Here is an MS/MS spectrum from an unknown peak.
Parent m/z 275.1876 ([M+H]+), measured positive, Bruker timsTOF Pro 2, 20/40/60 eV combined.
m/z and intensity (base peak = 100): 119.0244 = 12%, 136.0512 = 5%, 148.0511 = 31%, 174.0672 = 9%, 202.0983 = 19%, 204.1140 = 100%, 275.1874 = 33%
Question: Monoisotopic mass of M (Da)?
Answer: 274.1794
Question: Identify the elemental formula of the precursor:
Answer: C15H23N4O+
Question: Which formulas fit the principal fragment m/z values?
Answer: 204.1140 C11H14N3O+, 202.0983 C11H12N3O+, 174.0672 C9H8N3O+, 148.0511 C7H6N3O+, 119.0244 C6H3N2O+
Question: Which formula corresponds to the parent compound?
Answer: C15H22N4O
Question: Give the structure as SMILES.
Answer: O=C(Nc1ccc(N2CCCCC2)nc1)N1CCCC1
